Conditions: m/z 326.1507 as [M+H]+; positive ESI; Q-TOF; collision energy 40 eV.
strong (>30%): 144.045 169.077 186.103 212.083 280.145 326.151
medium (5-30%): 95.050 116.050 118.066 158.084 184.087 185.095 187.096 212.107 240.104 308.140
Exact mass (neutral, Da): 325.1426. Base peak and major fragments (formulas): 308.140 C18H18N3O2+; 280.145 C17H18N3O+; 212.083 C12H10N3O+; 186.103 C11H12N3+; 184.087 C11H10N3+; 169.077 C11H9N2+; 144.045 C9H6NO+; 118.066 C8H8N+. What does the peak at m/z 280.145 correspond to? C17H18N3O+. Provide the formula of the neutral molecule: C18H19N3O3. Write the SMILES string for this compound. Cc1nccc(-c2cccc(NC(=O)C3CCC(C(=O)O)C3)c2)n1.
